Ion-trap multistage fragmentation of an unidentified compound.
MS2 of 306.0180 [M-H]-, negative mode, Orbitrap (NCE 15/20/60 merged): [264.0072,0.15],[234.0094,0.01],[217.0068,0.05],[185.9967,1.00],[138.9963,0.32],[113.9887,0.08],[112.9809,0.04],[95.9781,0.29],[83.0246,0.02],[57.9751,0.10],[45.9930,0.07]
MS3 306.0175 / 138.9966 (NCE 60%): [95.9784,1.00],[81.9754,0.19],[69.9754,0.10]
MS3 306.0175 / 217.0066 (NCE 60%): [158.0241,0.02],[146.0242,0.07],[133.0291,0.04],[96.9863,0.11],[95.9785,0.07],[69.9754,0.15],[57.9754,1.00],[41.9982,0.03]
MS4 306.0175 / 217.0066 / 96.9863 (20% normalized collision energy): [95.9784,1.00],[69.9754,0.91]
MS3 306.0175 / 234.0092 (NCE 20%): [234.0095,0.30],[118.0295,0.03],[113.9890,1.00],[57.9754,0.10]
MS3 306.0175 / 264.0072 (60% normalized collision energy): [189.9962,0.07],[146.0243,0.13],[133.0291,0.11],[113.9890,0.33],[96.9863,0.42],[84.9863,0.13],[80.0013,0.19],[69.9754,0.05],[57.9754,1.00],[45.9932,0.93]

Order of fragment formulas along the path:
C12H8N3O5S-, minus C2H3NO3 gives C10H5N2O2S-, minus C7H4O2 gives C3HN2S-
C12H8N3O5S-, minus C2H2NO2 gives C10H6N2O3S-
C12H8N3O5S-, minus C2H2O gives C10H6N3O4S-
- From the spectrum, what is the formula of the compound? C12H9N3O5S
- Chemical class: Benzenoids > Benzene and substituted derivatives > Benzoic acids and derivatives
- Structure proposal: s1c([N+](=O)[O-])cnc1NC(=O)c1ccccc1OC(C)=O
- Name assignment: Nitazoxanide
